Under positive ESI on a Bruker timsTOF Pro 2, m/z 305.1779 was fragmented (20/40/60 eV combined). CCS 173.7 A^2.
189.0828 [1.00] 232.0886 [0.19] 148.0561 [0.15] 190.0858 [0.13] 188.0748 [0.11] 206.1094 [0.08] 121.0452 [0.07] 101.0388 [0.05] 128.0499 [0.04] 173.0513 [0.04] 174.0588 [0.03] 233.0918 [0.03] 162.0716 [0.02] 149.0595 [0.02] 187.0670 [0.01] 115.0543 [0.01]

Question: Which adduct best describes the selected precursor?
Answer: [M+H]+
Question: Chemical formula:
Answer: C16H21FN4O
Question: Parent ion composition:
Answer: C16H22FN4O+
Question: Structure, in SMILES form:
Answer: C(=O)(NCC(C)C)NC(c1cccc(F)c1)c1nccn1C
Question: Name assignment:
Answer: 1-[(3-fluorophenyl)(1-methyl-1H-imidazol-2-yl)methyl]-3-(2-methylpropyl)urea
